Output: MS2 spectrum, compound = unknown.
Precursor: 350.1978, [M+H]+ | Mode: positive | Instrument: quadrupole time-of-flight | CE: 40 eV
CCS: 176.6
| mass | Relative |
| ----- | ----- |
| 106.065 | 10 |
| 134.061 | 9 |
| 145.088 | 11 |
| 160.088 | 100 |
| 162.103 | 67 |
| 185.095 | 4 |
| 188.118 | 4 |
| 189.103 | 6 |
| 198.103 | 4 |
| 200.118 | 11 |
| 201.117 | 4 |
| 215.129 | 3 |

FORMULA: C20H23N5O
SMILES: Cc1nn(C)c2ncc(CN(Cc3ccc(C(N)=O)cc3)C3CC3)cc12
